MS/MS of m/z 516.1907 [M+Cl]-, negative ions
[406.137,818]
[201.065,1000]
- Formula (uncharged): C26H31N3O6
- Candidate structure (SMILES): CC(NC(=O)C1Cc2ccccc2CN1C(=O)OC(C)(C)C)C(=O)Nc1ccc2c(c1)OCCO2
- Which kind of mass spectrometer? Orbitrap ID-X
- Which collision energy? stepped or merged NCE 15/20/60
